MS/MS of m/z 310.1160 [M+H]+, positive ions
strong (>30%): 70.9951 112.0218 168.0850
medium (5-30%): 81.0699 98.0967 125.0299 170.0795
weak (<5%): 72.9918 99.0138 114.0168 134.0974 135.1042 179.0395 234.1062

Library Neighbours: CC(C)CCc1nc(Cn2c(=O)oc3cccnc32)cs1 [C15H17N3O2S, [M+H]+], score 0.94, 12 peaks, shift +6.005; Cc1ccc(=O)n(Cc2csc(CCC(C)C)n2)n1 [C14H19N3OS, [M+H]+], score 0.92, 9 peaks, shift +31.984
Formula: C13H19N5S2
Precursor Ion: C13H20N5S2+
Fragments: 168.0850 C9H14NS+, 125.0299 C6H7NS+, 112.0218 C5H6NS+
Rdbe: 7
Groups: thioether; thiazole; pyrimidine
Smiles: CC(C)CCc1nc(CSc2nc(N)cc(N)n2)cs1
Instrument: Bruker timsTOF Pro 2
Collision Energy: 40 eV
Ccs: 171.8
